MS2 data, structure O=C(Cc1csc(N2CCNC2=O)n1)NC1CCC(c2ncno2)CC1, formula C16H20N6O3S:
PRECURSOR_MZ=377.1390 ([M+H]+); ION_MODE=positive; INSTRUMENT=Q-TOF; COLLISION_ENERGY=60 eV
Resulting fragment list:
79.0545 12 C6H7+
81.0700 42 C6H9+
110.0716 16 C5H8N3+
138.0667 45 C6H8N3O+
139.0331 14 C6H7N2S+
154.0440 51 C6H8N3S+
182.0391 100 C7H8N3OS+
CCS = 198.5
